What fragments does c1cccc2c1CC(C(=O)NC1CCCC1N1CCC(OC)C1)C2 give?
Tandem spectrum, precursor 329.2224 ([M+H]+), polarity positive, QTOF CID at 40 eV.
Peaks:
HIGH (over 30%):
84.0815,117.0703,162.0919,228.1388
MID (5 to 30%):
168.1387
LOW (up to 5%):
67.0551,115.0548,145.0654
CCS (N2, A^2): 182.5
